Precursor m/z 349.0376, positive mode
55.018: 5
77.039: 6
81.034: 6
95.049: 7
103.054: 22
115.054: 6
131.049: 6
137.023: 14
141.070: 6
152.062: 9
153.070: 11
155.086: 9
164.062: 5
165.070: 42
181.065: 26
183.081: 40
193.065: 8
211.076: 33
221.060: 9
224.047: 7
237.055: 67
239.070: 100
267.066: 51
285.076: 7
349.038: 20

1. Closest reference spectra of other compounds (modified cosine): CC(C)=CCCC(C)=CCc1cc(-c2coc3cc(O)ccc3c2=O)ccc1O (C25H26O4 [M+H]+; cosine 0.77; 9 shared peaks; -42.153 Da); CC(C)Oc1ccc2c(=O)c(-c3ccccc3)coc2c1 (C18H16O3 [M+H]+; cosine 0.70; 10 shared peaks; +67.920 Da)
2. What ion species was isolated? [M+H]+
3. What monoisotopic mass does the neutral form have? 348.0304
4. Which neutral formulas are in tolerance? C16H12O7S (-0.1 ppm), C9H18ClN2O6PS (-2.4 ppm), C18H14Cl2O3 (-4.8 ppm); 69 CHNOPSFCl formulas within 5 ppm
5. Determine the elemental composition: C16H12O7S
6. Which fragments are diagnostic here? 77.039 = phenyl
7. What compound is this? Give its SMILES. c1(-c2ccc(OC)c(S(=O)(=O)O)c2)coc2cc(O)ccc2c1=O
8. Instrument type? Orbitrap ID-X, MSn scans merged into one pseudo-MS2
9. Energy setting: merged NCE 20/30/40/60
